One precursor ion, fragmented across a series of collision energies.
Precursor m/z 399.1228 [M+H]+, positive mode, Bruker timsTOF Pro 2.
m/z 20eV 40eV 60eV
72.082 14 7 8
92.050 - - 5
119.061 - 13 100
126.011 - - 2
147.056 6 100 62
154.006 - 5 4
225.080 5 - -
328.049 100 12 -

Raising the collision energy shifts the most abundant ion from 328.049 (C16H11ClN3O3+) to 119.061 (C7H7N2+).
{"fragments": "328.049 C16H11ClN3O3+; 147.056 C8H7N2O+; 119.061 C7H7N2+; 72.082 C4H10N+", "formula": "C20H19ClN4O3", "smiles": "O=C(Cn1c(=O)[nH]c2ccccc21)Nc1ccc(Cl)cc1C(=O)N1CCCC1"}
